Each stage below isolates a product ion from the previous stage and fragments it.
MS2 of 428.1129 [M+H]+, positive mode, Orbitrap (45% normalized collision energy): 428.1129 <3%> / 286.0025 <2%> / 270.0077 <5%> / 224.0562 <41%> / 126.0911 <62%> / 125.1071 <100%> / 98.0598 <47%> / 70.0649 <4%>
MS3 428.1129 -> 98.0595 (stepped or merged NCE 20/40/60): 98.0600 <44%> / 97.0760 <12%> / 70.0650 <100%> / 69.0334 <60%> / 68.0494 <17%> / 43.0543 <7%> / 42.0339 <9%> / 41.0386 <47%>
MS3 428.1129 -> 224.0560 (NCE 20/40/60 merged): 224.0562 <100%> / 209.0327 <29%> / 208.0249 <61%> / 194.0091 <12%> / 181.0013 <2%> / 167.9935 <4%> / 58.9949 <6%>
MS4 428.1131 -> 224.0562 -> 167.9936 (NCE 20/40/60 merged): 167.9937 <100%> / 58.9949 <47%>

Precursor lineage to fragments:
C18H26N3O3S3+ -(C13H18N2O2S3)-> C5H8NO+
C18H26N3O3S3+ -(C7H12N2O3S)-> C11H14NS2+ -(C4H8)-> C7H6NS2+
Formula: C18H25N3O3S3
Smiles: CC(C)(C)c1csc(-c2csc(S(=O)(=O)NCCCN3CCCC3=O)c2)n1
